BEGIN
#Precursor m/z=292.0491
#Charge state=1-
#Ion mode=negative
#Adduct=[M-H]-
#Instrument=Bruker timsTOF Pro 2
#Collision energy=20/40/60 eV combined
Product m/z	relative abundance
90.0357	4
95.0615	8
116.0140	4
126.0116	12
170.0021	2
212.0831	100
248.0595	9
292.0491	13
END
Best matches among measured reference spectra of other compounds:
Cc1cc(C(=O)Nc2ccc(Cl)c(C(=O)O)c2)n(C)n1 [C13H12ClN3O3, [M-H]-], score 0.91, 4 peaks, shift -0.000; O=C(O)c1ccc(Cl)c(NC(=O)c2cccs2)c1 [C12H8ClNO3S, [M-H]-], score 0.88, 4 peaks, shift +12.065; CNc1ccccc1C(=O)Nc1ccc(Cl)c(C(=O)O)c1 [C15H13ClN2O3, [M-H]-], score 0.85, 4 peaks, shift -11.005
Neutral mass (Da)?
293.0567
Possible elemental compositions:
C13H12ClN3O3 (-1.2 ppm), C9H16ClF3NO2P (+1.5 ppm), C6H11F4N5O2S (-2.0 ppm), C14H15NO2S2 (+6.7 ppm); 50 CHNOPSFCl formulas within 10 ppm
Give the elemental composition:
C13H12ClN3O3
Structure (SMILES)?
CCc1cc(C(=O)Nc2ccc(C(=O)O)c(Cl)c2)n[nH]1
